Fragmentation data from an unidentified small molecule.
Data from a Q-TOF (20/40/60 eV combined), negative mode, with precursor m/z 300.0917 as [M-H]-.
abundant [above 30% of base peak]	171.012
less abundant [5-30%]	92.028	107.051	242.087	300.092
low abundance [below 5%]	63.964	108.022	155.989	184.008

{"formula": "C13H19NO5S", "rdbe": "5", "smiles": "COc1ccc(S(=O)(=O)N(CC(=O)O)CC(C)C)cc1"}
